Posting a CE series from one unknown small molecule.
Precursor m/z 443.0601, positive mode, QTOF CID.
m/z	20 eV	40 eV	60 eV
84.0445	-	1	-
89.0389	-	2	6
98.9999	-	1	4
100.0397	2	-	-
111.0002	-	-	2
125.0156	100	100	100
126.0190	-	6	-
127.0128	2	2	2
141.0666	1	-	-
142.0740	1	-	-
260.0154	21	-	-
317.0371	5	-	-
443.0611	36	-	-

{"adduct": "[M+H]+", "fragments": "125.0156 C7H6Cl+", "formula": "C19H20Cl2N2O4S", "smiles": "CN(Cc1ccc(Cl)cc1)C(=O)C1CN(S(=O)(=O)c2ccccc2Cl)CCO1"}
